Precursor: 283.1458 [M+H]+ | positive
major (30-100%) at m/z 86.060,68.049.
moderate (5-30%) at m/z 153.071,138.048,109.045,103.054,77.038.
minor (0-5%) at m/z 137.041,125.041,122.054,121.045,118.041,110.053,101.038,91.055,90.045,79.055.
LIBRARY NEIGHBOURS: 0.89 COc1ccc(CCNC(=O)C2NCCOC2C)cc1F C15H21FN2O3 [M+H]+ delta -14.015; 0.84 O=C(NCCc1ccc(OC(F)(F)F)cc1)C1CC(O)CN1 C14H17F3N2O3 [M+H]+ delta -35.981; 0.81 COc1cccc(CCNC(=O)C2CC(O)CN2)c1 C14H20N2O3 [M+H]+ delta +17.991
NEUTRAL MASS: 282.1380
FORMULA: C14H19FN2O3
PRECURSOR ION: C14H20FN2O3+
SMILES: c1(OC)ccc(CCNC(=O)C2CC(O)CN2)cc1F
INSTRUMENT: Bruker timsTOF Pro 2
COLLISION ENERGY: 60 eV
CCS: 162.3
